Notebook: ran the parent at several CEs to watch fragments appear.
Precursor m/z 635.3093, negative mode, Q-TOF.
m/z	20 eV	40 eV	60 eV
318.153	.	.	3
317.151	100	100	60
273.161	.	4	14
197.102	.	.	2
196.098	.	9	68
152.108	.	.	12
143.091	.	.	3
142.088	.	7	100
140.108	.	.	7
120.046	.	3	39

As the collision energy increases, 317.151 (C17H21N2O4-) gives way to 142.088 (C7H12NO2-) as the dominant ion.
adduct: [2M-H]-
formula: C17H22N2O4
smiles: C(CC(=O)NC1(C(=O)O)CCCCC1)NC(=O)c1ccccc1
